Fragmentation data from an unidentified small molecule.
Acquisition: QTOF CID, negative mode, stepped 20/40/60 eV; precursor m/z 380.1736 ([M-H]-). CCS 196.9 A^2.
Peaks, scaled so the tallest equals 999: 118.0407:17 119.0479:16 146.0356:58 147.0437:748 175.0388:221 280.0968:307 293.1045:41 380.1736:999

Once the [M-H]- adduct is accounted for, M = 380.1736 + 1.0073 = 381.1809 Da.
Exam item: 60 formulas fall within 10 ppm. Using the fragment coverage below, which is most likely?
C20H23N5O3 +2.1 ppm, 100%
C15H24ClN9O +4.3 ppm, 100%
C14H24N9O2P +4.8 ppm, 100%
C15H32ClN5S2 +5.5 ppm, 98%
Parsimony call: C20H23N5O3 (+2.1 ppm, RDBE 12) beats C15H24ClN9O, which covers the fragments equally but needs more heteroatom kinds.
Given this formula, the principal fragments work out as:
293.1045 C16H13N4O2-, loss of morpholine (C4H9NO)
146.0356 C7H4N3O-, loss of C13H18N2O2
Substructure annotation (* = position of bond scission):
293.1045 *CC(NC(=O)c1cnc2c(cnn2C)c1O)c1ccccc1
146.0356 *c1cnc2c(cnn2C)c1O
The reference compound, c1ccccc1C(CN1CCOCC1)NC(=O)c1cnc2c(cnn2C)c1O, has the formula C20H23N5O3.
